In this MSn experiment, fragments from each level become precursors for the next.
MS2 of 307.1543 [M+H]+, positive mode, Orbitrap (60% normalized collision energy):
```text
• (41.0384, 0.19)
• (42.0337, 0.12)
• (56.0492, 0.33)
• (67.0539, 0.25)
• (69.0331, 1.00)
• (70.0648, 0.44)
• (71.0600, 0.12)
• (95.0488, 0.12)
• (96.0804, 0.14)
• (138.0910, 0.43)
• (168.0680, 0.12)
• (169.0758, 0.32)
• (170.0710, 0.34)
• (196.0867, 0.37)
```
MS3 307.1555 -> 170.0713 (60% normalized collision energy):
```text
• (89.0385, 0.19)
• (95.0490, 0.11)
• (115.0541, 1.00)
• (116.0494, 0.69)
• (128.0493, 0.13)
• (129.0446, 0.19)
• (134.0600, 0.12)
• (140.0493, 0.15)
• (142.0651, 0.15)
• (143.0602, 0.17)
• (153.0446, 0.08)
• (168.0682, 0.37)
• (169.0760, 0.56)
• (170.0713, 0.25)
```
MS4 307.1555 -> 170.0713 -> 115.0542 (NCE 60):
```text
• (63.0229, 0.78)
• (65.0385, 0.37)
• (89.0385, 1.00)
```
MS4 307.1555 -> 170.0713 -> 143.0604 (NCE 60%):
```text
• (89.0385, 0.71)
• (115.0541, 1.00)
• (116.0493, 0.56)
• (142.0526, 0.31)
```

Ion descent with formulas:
C18H19N4O+ -(C8H11NO)-> C10H8N3+ -(CHN3)-> C9H7+
C18H19N4O+ -(C8H11NO)-> C10H8N3+ -(CHN)-> C9H7N2+
Formula	C18H18N4O
Smiles	N#Cc1cnc2ccccc2c1N1CCN(C(=O)C2CC2)CC1
